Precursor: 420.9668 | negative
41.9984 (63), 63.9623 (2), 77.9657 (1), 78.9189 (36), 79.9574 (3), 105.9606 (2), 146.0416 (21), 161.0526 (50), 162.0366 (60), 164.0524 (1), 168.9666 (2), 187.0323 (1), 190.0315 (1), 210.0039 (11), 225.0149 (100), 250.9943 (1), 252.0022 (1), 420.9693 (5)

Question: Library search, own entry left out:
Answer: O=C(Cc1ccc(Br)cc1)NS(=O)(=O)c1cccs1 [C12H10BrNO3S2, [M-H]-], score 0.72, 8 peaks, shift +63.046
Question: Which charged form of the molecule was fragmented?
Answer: [M-H]-
Question: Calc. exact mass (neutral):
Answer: 421.9736
Question: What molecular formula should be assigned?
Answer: C17H12BrFN2O3S
Question: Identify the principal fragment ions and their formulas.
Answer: 225.0149 C9H6FN2O2S-, 78.9189 Br-, 41.9984 CNO-
Question: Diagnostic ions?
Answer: 78.9189 = bromide, 41.9984 = cyanate
Question: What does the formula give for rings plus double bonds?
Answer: 12
Question: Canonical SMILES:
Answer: O=C(Cc1ccc(Br)cc1)NS(=O)(=O)c1ccc(F)c2ncccc12
Question: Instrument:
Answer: Orbitrap ID-X
Question: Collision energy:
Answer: NCE 45%
